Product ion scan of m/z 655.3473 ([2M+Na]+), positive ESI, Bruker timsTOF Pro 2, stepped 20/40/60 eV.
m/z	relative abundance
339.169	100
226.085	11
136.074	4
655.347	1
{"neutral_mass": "316.1787", "formula": "C18H24N2O3", "groups": "carboxylic acid; amide; benzene ring; indole", "smiles": "CCc1cccc2c(CC(=O)N(CC)CC(C)C(=O)O)c[nH]c12", "name": "3-[N-ethyl-2-(7-ethyl-1H-indol-3-yl)acetamido]-2-methylpropanoic acid"}
